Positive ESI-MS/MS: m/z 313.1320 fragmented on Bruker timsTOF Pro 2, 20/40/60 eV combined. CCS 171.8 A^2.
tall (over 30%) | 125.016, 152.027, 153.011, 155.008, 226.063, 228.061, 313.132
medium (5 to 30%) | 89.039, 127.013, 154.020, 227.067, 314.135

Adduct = [M+H]+
Neutral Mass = 312.1241
Precursor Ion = C15H22ClN2O3+
Fragments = 226.063 C11H13ClNO2+; 154.020 C8H7ClO+; 153.011 C8H6ClO+; 152.027 C8H7ClN+; 125.016 C7H6Cl+; 89.039 C7H5+
Neutral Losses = C4H9NO (morpholine) to 226.063
Diagnostic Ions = 125.016 = chlorobenzyl
Formula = C15H21ClN2O3
Rdbe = 6
Groups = amide; alcohol; tertiary amine; benzene ring; morpholine; aryl chloride
Smiles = Cc1ccc(C(=O)NC(CO)CN2CCOCC2)c(Cl)c1
